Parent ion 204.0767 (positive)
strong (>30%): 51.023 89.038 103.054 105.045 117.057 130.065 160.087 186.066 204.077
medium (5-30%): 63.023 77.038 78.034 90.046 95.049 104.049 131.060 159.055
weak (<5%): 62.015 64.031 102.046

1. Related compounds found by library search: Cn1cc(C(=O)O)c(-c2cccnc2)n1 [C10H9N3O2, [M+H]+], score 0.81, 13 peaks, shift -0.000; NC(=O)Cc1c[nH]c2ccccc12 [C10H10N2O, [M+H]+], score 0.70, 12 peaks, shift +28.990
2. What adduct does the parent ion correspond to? [M+H]+
3. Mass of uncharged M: 203.0695
4. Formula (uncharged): C10H9N3O2
5. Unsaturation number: 8
6. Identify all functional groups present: carboxylic acid, pyridine, pyrazole
7. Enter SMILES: Cn1cc(C(=O)O)c(-c2ccncc2)n1
8. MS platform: Orbitrap ID-X, MSn scans merged into one pseudo-MS2
9. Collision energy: NCE 20/40/60 merged
